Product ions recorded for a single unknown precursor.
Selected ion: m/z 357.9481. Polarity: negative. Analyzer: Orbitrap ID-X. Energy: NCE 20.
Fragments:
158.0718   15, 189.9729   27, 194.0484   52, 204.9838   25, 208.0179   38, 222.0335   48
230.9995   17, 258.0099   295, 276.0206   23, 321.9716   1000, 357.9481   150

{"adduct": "[M-H]-", "formula": "C9H11Cl2N3O4S2", "smiles": "CN1C(CCl)Nc2cc(Cl)c(S(N)(=O)=O)cc2S1(=O)=O", "name": "methyclothiazide"}
